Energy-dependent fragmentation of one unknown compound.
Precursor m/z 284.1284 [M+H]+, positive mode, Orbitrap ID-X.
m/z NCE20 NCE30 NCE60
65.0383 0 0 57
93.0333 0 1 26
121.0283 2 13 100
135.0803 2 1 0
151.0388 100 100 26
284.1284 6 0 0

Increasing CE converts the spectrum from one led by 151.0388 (C8H7O3+) to one led by 121.0283 (C7H5O2+).
Can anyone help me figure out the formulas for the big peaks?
151.0388 C8H7O3+; 121.0283 C7H5O2+; 93.0333 C6H5O+; 65.0383 C5H5+
Formula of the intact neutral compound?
C17H17NO3
SMILES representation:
c1(C(=O)NC2(c3ccccc3)CC2)occ2c1CCOC2
